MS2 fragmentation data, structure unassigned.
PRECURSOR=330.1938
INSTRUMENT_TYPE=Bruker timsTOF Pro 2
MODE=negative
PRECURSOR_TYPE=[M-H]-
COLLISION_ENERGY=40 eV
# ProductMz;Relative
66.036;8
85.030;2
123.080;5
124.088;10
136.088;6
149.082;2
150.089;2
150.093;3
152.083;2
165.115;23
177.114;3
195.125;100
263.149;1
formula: C17H25N5O2
smiles: CCCc1n[nH]c(C2CN(C(=O)CC(C)n3cccc3)CCO2)n1
